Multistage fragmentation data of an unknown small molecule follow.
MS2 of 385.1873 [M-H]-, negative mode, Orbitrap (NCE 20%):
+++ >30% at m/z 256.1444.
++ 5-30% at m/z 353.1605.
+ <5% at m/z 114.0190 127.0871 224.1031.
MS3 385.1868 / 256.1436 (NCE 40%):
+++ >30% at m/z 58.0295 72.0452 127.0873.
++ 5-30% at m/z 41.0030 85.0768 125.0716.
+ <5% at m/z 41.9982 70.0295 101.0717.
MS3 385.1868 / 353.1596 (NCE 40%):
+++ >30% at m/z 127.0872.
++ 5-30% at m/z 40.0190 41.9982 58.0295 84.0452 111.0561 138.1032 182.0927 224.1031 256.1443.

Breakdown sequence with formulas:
C20H25N4O4-, minus C5H7NO3 gives C15H18N3O-
C20H25N4O4-, minus CH4O gives C19H21N4O3-
FORMULA: C20H26N4O4
SMILES: COC(=O)C(C)NC(=O)N1CCN(C(=O)CCc2c[nH]c3ccccc23)CC1
